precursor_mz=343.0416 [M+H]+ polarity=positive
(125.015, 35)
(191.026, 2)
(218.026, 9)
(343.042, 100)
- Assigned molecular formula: C16H11ClN4OS
- Write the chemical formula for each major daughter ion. 218.026 C9H6N4OS+, 125.015 C7H6Cl+
- Elucidated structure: Clc1cccc(CSc2nnc3ccc(-c4ccco4)nn23)c1
- Which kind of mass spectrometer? Orbitrap ID-X
- CE: 20% (normalized)
